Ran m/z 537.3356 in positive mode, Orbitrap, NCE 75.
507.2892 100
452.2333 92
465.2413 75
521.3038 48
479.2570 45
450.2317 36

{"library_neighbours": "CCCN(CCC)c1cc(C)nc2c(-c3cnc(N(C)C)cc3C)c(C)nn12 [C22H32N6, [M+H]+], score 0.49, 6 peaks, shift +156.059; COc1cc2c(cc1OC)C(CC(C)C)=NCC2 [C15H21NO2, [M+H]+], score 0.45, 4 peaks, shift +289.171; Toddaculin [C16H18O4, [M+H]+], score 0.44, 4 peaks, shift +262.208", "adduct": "[M+H]+", "formula": "C33H40N6O", "fragments": "507.2892 C31H35N6O+, 465.2413 C28H29N6O+, 452.2333 C27H28N6O+", "class": "Organoheterocyclic compounds > Benzimidazoles > Phenylbenzimidazoles", "smiles": "CN1CCN(c2ccc3nc(-c4ccc5nc(-c6cc(C(C)(C)C)c(O)c(C(C)(C)C)c6)[nH]c5c4)[nH]c3c2)CC1"}
